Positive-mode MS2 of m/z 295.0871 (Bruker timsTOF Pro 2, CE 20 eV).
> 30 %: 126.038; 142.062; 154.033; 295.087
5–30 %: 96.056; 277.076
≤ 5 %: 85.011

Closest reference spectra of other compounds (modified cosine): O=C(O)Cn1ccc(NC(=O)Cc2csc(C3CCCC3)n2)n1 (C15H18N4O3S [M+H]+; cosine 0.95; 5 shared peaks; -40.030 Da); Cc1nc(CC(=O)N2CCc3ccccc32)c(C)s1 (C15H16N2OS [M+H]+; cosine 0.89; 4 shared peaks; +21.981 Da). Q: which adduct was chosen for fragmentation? [M+H]+. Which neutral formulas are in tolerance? C9H15FN4O4S (+0.1 ppm), C11H16ClF5O (-3.9 ppm), C12H14N4O3S (+4.0 ppm), C8H18F3N2O2PS (+6.6 ppm); 53 CHNOPSFCl formulas within 10 ppm. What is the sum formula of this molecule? C12H14N4O3S. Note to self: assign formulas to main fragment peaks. 277.076 C12H13N4O2S+; 154.033 C7H8NOS+; 142.062 C5H8N3O2+; 126.038 C6H8NS+; 96.056 C4H6N3+. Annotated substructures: carboxylic acid; amide; pyrazole; thiazole. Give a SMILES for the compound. Cc1nc(CC(=O)Nc2ccn(CC(=O)O)n2)c(C)s1.
